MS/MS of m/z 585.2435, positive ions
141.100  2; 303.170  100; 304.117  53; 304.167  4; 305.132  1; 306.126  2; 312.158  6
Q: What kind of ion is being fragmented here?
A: [2M+Na]+
Q: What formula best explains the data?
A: C15H15N5O
Q: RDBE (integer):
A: 11
Q: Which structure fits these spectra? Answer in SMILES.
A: N#CC1CCCC1NC(=O)c1cnn(-c2cccnc2)c1
Q: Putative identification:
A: N-(2-cyanocyclopentyl)-1-(pyridin-3-yl)-1H-pyrazole-4-carboxamide
Q: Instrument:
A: Bruker timsTOF Pro 2
Q: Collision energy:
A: 20 eV
Q: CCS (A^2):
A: 236.2
